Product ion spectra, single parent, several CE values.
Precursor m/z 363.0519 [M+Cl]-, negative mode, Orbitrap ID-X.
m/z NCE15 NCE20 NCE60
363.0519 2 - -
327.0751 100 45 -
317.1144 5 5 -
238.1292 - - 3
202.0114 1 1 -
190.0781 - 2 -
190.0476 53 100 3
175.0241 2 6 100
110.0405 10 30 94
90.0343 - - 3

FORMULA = C15H12F4N2O2
SMILES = COc1ccc(C(F)(F)F)cc1NC(=O)Nc1ccccc1F
